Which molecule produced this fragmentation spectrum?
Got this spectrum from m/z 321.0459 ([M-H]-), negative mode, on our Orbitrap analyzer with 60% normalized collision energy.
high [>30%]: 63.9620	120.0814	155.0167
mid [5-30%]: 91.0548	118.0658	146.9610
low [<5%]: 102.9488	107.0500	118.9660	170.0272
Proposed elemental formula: C15H15ClN2O2S. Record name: (E)-4-chloro-N-methyl-N'-tosylbenzimidamide. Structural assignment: C(=NC)(NS(=O)(=O)c1ccc(C)cc1)c1ccc(Cl)cc1.
